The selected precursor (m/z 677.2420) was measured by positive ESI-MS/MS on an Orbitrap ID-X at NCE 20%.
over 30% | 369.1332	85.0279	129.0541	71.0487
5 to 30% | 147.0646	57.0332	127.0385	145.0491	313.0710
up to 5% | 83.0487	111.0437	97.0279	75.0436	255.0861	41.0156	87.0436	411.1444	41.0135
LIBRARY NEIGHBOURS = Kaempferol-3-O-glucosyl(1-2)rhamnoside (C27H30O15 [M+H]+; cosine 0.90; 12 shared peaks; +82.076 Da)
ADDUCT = [M+H]+
FORMULA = C33H40O15
FRAGMENTS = 369.1332 C21H21O6+; 147.0646 C6H11O4+; 145.0491 C6H9O4+; 129.0541 C6H9O3+; 127.0385 C6H7O3+; 85.0279 C4H5O2+; 71.0487 C4H7O+; 57.0332 C3H5O+
CLASS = Flavonoids / Flavonoid glycosides
NP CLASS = Shikimates and Phenylpropanoids > Flavonoids
SMILES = c1cc(-c2oc3c(CC=C(C)C)c(O)cc(O)c3c(=O)c2OC2OC(C)C(O)C(O)C2OC2OC(CO)C(O)C(O)C2O)ccc1OC
NAME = Sagittatoside A
MAIN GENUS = Epimedium
